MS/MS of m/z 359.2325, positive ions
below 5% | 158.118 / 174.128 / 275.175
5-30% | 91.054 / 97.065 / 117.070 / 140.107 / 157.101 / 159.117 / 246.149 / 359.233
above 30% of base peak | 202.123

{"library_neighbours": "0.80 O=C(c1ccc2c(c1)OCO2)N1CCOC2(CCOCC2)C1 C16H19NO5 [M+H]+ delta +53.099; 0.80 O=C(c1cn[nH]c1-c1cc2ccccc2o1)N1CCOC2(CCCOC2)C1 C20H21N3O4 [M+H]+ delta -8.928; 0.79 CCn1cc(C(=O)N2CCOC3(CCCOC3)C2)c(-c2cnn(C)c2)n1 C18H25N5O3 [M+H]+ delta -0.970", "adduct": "[M+H]+", "formula": "C21H30N2O3", "fragments": "246.149 C15H20NO2+; 202.123 C13H16NO+; 159.117 C12H15+; 157.101 C12H13+; 140.107 C8H14NO+; 117.070 C9H9+; 97.065 C6H9O+; 91.054 C7H7+", "smiles": "O=C(N1CCC(Cc2ccccc2)CC1)N1CCOC2(CCCOC2)C1", "instrument": "Orbitrap ID-X", "collision_energy": "NCE 30"}
